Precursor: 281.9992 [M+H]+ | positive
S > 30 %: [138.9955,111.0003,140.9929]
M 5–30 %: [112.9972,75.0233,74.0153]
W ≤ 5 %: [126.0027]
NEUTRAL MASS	280.9913
FORMULA	C12H8ClNO3S
PRECURSOR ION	C12H9ClNO3S+
NAME	5-(4-chlorobenzamido)thiophene-3-carboxylic acid
SMILES	O=C(O)c1csc(NC(=O)c2ccc(Cl)cc2)c1
INSTRUMENT	Bruker timsTOF Pro 2
COLLISION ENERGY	20/40/60 eV combined
CCS	163.4
